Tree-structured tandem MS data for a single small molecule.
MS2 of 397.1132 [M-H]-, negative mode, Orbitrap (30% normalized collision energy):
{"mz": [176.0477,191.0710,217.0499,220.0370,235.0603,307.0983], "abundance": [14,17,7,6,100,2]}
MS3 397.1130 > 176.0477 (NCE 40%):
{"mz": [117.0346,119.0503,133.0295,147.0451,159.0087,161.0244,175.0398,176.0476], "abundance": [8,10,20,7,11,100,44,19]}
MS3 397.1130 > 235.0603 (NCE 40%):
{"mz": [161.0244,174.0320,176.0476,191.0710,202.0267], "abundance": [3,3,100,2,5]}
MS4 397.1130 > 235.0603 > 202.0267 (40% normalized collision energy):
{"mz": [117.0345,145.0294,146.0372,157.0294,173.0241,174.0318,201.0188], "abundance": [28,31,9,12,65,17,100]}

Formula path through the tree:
C18H21O10- -(C8H13O7)-> C10H8O3-
C18H21O10- -(C6H10O5)-> C12H11O5- -(CH5O)-> C11H6O4-
Q: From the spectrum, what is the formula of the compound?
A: C18H22O10
Q: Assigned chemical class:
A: Organooxygen compounds / Carbohydrates and carbohydrate conjugates
Q: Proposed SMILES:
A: COc1cc2occc2c(OC2OC(CO)C(O)C(O)C2O)c1CCC(=O)O
